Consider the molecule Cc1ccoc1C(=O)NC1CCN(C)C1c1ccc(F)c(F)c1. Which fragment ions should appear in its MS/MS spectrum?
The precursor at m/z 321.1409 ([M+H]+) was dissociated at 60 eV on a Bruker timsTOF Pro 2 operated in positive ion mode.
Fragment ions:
109.0289 100 C6H5O2+
127.0362 43 C7H5F2+
133.0455 39
153.0514 21 C9H7F2+
179.0546 16 C10H7F2N+
194.0782 15 C11H10F2N+
196.0938 13 C11H12F2N+
151.0361 13 C9H5F2+
180.0621 12 C10H8F2N+
164.0435 11 C10H6F2+
145.0452 10 C10H6F+
154.0490 9
Collision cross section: 175.5
